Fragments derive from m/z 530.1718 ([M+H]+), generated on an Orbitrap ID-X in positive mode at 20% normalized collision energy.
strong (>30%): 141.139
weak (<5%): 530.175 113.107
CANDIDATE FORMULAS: C26H29Cl2N5O3 (-0.4 ppm), C20H27N5O12 (-2.1 ppm), C26H24N7O4P (+3.4 ppm); 226 CHNOPSFCl formulas within 5 ppm
FORMULA: C26H29Cl2N5O3
CLASS: Aminoquinolines and derivatives
GROUPS: methoxy, tertiary amine, aniline nitrogen, nitrile, benzene ring, pyridine, piperazine
SMILES: COc1cc(Nc2c(C#N)cnc3cc(OCCCN4CCN(C)CC4)c(OC)cc23)c(Cl)cc1Cl
NAME: Bosutinib
